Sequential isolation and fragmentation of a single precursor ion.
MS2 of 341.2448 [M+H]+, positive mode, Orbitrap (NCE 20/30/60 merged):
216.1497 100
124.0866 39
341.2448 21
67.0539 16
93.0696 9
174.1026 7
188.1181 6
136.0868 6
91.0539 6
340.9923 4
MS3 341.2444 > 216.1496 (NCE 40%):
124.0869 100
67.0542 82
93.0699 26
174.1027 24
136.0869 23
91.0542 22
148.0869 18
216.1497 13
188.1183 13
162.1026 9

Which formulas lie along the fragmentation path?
C19H29N6+ -(C6H11N3)-> C13H18N3+
What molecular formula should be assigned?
C19H28N6
Elucidated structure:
Cc1cc(C)nc(N2C3CCC2CC(n2cc(C(C)(C)C)nn2)C3)n1
